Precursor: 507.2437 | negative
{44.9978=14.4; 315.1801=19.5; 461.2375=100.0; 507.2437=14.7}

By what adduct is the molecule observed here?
[M+HCOO]-
Candidate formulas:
C18H38Cl2F2N6O (+0.6 ppm), C24H35FN4O2S (-2.1 ppm), C22H38O10 (-2.2 ppm); 73 CHNOPSFCl formulas within 5 ppm
Empirical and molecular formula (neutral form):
C22H38O10
Note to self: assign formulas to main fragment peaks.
461.2375 C22H37O10-; 315.1801 C16H27O6-; 44.9978 CHO2-
Which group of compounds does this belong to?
Lipids and lipid-like molecules / Prenol lipids
Tentative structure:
CC1OC(OCC2OC(OCC3CCC4CC3C4(C)C)C(O)C(O)C2O)C(O)C(O)C1O
Which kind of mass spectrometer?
Orbitrap ID-X
CE:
20% (normalized)
